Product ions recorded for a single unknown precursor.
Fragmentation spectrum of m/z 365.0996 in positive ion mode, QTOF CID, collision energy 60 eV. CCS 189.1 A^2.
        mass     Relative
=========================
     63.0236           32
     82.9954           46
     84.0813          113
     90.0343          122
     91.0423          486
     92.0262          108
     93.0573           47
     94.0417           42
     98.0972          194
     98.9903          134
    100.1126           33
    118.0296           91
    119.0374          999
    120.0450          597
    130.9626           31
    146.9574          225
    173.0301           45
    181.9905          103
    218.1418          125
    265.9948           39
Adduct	[M+H]+
Precursor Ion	C17H21N2O3S2+
Formula	C17H20N2O3S2
Rdbe	9
Smiles	CC1CCCN(C(=O)c2ccc(NS(=O)(=O)c3cccs3)cc2)C1
